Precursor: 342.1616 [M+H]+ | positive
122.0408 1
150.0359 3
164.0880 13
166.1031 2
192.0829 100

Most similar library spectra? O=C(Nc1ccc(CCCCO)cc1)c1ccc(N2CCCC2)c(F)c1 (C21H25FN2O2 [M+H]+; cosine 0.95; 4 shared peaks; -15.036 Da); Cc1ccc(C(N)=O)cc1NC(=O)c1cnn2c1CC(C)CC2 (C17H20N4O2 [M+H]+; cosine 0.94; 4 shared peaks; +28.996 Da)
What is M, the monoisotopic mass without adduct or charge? 341.1540
Formula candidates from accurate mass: C19H20FN3O2 (+1.1 ppm), C13H26Cl2FN5 (-1.8 ppm), C16H24ClF4N (+2.9 ppm); 42 CHNOPSFCl formulas within 10 ppm
Neutral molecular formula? C19H20FN3O2
Major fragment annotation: 192.0829 C11H11FNO+, 164.0880 C10H11FN+, 150.0359 C8H5FNO+
Resolved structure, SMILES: NC(=O)Cc1ccc(NC(=O)c2ccc(N3CCCC3)c(F)c2)cc1
Which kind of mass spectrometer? Bruker timsTOF Pro 2
Energy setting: 40 eV
Collision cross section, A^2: 188.9
